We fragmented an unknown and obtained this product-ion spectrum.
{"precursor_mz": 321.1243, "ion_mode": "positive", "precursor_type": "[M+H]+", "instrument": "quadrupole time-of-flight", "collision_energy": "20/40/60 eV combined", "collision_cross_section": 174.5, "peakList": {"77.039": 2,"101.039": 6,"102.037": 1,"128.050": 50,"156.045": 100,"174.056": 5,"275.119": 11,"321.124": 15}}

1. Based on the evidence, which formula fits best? C19H16N2O3
2. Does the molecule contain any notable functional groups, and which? carboxylic acid; amide; benzene ring; pyridine
3. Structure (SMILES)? O=C(NC(Cc1ccccc1)C(=O)O)c1cccc2cccnc12
